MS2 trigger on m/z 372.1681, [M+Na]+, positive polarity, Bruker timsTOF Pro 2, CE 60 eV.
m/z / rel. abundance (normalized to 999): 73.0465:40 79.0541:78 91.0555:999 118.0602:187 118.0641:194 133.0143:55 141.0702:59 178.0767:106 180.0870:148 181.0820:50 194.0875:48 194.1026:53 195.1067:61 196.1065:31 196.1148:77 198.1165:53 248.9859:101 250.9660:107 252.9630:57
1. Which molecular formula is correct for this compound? C21H23N3O2
2. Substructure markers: 91.0555 = benzyl/tropylium
3. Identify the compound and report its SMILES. c1ccc(Cc2ccccc2NCc2noc(C3CCOCC3)n2)cc1
